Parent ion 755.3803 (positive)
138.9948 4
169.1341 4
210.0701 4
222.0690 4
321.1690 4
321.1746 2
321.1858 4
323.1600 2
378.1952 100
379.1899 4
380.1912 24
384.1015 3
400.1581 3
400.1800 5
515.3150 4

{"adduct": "[2M+H]+", "neutral_mass": "377.1870", "formula": "C20H28ClN3O2", "smiles": "CCC1(CC)CNC(=O)C1NC1CCN(C(=O)c2ccccc2Cl)CC1", "name": "3-{[1-(2-chlorobenzoyl)piperidin-4-yl]amino}-4,4-diethylpyrrolidin-2-one", "instrument": "Bruker timsTOF Pro 2", "collision_energy": "40 eV", "ccs": "263.6"}
